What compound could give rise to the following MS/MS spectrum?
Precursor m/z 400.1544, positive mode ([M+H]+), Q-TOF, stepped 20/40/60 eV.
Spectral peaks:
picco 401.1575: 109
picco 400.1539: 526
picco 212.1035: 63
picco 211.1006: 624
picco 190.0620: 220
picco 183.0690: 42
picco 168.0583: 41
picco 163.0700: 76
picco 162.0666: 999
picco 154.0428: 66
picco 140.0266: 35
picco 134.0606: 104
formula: C20H22ClN5O2
smiles: Cc1[nH]c2ccnn2c(=O)c1CC(=O)N1CCCN(c2ccccc2Cl)CC1
name: 6-{2-[4-(2-chlorophenyl)-1,4-diazepan-1-yl]-2-oxoethyl}-5-methyl-4H,7H-pyrazolo[1,5-a]pyrimidin-7-one
